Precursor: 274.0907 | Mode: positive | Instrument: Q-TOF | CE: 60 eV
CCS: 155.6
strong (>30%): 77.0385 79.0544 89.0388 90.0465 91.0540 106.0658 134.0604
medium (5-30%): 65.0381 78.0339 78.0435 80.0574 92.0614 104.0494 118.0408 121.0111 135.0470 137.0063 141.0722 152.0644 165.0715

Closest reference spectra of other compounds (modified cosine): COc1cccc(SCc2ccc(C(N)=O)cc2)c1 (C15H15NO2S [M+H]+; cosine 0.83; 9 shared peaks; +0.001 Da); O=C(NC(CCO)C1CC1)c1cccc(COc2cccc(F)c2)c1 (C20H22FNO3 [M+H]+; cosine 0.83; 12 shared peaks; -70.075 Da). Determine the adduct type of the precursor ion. [M+H]+. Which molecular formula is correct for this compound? C15H15NO2S. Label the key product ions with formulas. 91.0540 C7H7+, 90.0465 C7H6+, 89.0388 C7H5+. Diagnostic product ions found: 91.0540 = benzyl/tropylium; 77.0385 = phenyl. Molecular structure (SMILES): COc1cccc(SCc2cccc(C(N)=O)c2)c1.
